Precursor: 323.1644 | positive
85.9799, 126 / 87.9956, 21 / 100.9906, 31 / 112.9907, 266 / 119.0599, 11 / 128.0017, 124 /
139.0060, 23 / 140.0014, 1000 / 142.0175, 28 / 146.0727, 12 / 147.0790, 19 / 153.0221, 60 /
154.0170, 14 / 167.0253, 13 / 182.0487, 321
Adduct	[M+H]+
Formula	C16H23ClN4O
Precursor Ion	C16H24ClN4O+
Rdbe	7
Smiles	c1(C(=O)NCC2CC(C)(C)C2)nc(N2CCCC2)ncc1Cl
Instrument	Bruker timsTOF Pro 2
Collision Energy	60 eV
Ccs	181.8
